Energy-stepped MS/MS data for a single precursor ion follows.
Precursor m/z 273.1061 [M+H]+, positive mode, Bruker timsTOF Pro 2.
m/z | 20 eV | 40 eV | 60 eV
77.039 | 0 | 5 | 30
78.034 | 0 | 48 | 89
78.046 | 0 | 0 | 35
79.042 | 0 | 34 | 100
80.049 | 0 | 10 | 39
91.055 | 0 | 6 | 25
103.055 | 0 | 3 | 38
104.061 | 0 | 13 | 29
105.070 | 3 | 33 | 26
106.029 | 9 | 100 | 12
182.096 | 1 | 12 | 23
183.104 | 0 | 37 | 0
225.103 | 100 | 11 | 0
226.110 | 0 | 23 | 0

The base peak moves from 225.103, C14H13N2O+, at the lowest energy to 79.042, C5H5N+, at the highest.
Fragments	226.110 C14H14N2O+; 225.103 C14H13N2O+; 106.029 C6H4NO+; 105.070 C8H9+; 104.061 C8H8+; 103.055 C8H7+; 91.055 C7H7+; 80.049 C5H6N+
Formula	C15H16N2OS
Smiles	CSCc1cccc(CNC(=O)c2ccncc2)c1
